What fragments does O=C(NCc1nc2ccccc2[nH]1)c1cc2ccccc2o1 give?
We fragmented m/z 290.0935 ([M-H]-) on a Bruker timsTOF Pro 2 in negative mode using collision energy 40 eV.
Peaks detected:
117.035:999[C8H5O-] 117.047:405[C7H5N2-] 144.057:89[C8H6N3-] 172.052:78[C9H6N3O-]
Ion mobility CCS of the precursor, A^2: 173.3
